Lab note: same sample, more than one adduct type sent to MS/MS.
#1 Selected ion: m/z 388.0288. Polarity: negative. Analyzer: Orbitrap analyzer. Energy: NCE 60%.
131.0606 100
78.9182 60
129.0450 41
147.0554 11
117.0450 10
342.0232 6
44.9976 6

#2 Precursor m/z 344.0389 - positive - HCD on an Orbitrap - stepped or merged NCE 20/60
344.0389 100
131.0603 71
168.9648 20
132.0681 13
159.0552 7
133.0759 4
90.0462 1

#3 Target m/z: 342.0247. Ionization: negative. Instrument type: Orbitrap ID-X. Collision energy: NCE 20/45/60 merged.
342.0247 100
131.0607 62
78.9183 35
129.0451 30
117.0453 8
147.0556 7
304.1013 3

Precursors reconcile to 343.0306 from 388.0288 as [M+HCOO]-; 343.0316 from 344.0389 as [M+H]+; 343.0320 from 342.0247 as [M-H]-.
Molecular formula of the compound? C16H14BrN3O
Assign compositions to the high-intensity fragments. from the [M+H]+ precursor, 168.9648 C7H6Br+, 159.0552 C9H7N2O+, 133.0759 C8H9N2+, 132.0681 C8H8N2+, 131.0603 C8H7N2+
Molecule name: N-[(3-BROMOPHENYL)METHYL]-2-{1H-PYRROLO[2,3-B]PYRIDIN-3-YL}ACETAMIDE
What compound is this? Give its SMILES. O=C(Cc1c[nH]c2ncccc12)NCc1cccc(Br)c1
